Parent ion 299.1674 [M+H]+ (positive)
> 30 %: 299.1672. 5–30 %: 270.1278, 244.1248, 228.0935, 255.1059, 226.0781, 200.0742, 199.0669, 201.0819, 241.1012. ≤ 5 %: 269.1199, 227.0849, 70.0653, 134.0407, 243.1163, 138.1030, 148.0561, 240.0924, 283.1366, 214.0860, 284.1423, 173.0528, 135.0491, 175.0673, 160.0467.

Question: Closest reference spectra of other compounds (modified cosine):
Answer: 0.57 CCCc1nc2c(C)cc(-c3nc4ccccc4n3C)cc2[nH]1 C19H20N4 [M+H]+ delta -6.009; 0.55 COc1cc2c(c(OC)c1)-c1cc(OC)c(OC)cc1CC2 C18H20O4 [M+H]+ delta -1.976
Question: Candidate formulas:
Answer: C17H19FN4 (+2.5 ppm), C16H24ClFN2 (-3.6 ppm), C7H17F3N10 (+3.9 ppm), C13H28Cl2N2O (+7.6 ppm), C12H26O8 (-8.9 ppm); 25 CHNOPSFCl formulas within 10 ppm
Question: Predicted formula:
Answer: C17H19FN4
Question: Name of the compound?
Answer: 2-ethyl-3-(4-fluorophenyl)-N,N,5-trimethylpyrazolo[1,5-a]pyrimidin-7-amine
Question: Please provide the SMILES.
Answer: CCc1nn2c(N(C)C)cc(C)nc2c1-c1ccc(F)cc1
Question: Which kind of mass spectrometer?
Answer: Bruker timsTOF Pro 2
Question: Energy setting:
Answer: 20/40/60 eV combined
Question: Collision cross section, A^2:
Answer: 173.2
